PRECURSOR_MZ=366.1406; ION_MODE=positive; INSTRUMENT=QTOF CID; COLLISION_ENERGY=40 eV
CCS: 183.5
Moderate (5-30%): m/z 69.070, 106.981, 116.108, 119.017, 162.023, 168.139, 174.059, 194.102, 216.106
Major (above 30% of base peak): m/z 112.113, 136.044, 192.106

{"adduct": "[M+H]+", "formula": "C15H27NO5S2", "groups": "amide", "smiles": "CCCCN(C(=O)CS(=O)(=O)C1CCCC1)C1CCS(=O)(=O)C1"}
